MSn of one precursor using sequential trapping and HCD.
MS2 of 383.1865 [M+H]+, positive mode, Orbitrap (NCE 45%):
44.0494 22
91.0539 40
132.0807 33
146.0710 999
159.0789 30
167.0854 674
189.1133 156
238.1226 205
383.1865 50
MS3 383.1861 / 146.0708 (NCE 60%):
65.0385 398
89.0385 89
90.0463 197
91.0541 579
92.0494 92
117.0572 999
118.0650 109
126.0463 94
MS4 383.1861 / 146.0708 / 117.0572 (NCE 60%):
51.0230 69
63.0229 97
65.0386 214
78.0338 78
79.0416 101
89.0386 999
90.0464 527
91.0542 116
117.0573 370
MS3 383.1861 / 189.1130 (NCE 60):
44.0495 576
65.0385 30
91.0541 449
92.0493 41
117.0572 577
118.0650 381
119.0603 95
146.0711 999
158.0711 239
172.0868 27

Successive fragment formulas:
C24H23N4O+, minus C16H15NO gives C8H8N3+, minus HN2 gives C8H7N+
C24H23N4O+, minus C14H10O gives C10H13N4+
1. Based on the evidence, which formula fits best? C24H22N4O
2. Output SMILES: O=C(NCCn1cc(-c2cccnc2)cn1)C(c1ccccc1)c1ccccc1
